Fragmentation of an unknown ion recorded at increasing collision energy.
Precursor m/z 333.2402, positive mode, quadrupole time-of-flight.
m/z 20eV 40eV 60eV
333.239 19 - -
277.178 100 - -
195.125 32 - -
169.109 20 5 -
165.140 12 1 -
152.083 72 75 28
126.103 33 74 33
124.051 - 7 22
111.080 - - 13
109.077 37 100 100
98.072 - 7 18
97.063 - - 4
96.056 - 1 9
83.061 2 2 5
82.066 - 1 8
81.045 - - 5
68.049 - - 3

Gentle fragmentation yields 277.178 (C13H21N6O+) as the main ion, while stronger fragmentation makes 109.077 (C6H9N2+) the main ion.
adduct	[M+H]+
formula	C17H28N6O
smiles	CCc1cc(NC(=O)NC(C)c2cn(C(C)(C)C)nc2C)n(C)n1
name	1-[1-(1-tert-butyl-3-methyl-1H-pyrazol-4-yl)ethyl]-3-(3-ethyl-1-methyl-1H-pyrazol-5-yl)urea
